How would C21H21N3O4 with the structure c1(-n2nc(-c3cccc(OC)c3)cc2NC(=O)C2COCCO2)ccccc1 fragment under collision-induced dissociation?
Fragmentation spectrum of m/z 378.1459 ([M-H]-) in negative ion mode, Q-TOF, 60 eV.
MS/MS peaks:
msms = [(276.0773,76,"C16H10N3O2-"),(248.0830,6,"C15H10N3O-"),(233.0728,21,"C15H9N2O-"),(221.0970,3),(157.0418,2),(156.0331,13),(141.0456,100,"C9H5N2-"),(128.0375,2),(118.0294,5)]
Ion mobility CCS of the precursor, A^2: 200.2
